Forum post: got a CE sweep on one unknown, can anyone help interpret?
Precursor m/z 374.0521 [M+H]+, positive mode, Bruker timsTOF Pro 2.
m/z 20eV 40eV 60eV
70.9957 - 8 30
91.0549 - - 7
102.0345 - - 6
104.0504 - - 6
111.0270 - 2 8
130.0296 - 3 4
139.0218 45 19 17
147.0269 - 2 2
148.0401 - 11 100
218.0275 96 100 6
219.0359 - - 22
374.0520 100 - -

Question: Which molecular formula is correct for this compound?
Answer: C18H15NO4S2
Question: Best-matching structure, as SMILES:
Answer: Cc1ccc(S(=O)(=O)Cc2csc(-c3cccc(C(=O)O)c3)n2)cc1
